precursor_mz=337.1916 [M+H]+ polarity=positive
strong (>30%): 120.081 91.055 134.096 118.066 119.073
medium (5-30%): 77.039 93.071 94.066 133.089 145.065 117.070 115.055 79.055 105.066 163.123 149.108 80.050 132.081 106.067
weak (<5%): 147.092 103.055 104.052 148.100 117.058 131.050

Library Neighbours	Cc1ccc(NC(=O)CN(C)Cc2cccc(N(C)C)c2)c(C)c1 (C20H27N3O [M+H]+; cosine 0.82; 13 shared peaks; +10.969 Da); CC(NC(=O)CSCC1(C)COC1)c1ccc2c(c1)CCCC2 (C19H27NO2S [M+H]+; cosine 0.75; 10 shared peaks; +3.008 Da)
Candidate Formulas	C12H26FN6O2P (+1.3 ppm), C21H24N2O2 (+1.6 ppm), C19H29O3P (-3.3 ppm), C17H30ClFO3 (-7.2 ppm), C18H25F5 (-9.9 ppm); 31 CHNOPSFCl formulas within 10 ppm
Formula	C21H24N2O2
Diagnostic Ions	91.055 = benzyl/tropylium, 77.039 = phenyl
Rdbe	11
Smiles	C(c1cccc(N(C)C)c1)N(C)C(=O)C(C)c1cc2ccccc2o1
Name	2-(1-benzofuran-2-yl)-N-{[3-(dimethylamino)phenyl]methyl}-N-methylpropanamide
Instrument	Bruker timsTOF Pro 2
Collision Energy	60 eV
Ccs	174.1
